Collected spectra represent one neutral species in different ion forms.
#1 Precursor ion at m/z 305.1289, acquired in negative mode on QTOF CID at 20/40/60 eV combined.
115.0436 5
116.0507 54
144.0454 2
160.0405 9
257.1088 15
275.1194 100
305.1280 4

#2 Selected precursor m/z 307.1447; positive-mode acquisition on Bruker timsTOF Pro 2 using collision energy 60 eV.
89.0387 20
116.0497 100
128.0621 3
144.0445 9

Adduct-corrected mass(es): 306.1362 from 305.1289 as [M-H]-, 306.1374 from 307.1447 as [M+H]+.
- Neutral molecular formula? C19H18N2O2
- Assign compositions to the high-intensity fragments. from the [M+H]+ precursor, 144.0445 C9H6NO+; 116.0497 C8H6N+; 89.0387 C7H5+
- Top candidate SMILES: O=C(c1cccc2cc[nH]c12)N1CCc2ccccc2C1CO
- State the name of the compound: [2-(1H-indole-7-carbonyl)-1,2,3,4-tetrahydroisoquinolin-1-yl]methanol
